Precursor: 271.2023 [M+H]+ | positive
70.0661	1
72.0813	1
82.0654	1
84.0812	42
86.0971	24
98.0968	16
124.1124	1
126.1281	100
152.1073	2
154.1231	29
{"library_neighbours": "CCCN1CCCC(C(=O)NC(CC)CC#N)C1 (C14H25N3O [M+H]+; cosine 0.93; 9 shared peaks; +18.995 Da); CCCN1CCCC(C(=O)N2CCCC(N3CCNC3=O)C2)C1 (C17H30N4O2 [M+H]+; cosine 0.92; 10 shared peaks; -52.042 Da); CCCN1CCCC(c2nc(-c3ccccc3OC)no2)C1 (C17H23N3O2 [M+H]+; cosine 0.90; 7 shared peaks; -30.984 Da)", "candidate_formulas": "C14H26N2O3 (+2.5 ppm), C12H23FN6 (-6.7 ppm), C14H26F4 (-7.6 ppm), C7H23FN8O2 (+8.2 ppm)", "formula": "C14H26N2O3", "fragments": "154.1231 C9H16NO+; 126.1281 C8H16N+; 98.0968 C6H12N+; 86.0971 C5H12N+; 84.0812 C5H10N+", "smiles": "N(C)(CC(=O)OCC)C(=O)C1CCCN(CCC)C1", "name": "ethyl 2-[N-methyl-1-(1-propylpiperidin-3-yl)formamido]acetate", "instrument": "Bruker timsTOF Pro 2", "collision_energy": "40 eV", "ccs": "167.0"}
